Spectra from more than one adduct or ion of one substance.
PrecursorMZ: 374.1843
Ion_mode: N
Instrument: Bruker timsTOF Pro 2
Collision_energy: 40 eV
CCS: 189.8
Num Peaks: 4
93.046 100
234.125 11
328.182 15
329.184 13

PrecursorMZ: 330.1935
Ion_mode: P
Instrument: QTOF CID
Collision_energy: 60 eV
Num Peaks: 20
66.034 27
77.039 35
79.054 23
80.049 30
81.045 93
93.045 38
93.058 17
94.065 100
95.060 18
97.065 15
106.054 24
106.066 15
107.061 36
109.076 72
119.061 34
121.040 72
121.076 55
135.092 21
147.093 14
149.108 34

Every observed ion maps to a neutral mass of 329.1861 from 374.1843 as [M+HCOO]-, 329.1862 from 330.1935 as [M+H]+.
Top-ranked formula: C17H23N5O2
Major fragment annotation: from the [M+HCOO]- precursor, 329.184 C17H23N5O2-; 234.125 C12H16N3O2-; 93.046 C5H5N2-
Please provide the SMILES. CCn1cc(C2OCCCC2CNC(=O)c2cncnc2C)cn1
